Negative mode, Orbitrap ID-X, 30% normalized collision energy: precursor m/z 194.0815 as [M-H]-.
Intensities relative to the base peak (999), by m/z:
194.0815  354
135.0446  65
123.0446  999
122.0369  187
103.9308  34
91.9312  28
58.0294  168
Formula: C10H13NO3
Class: Benzenediols
Name: N-Acetyldopamine
Smiles: CC(=O)NCCc1ccc(O)c(O)c1
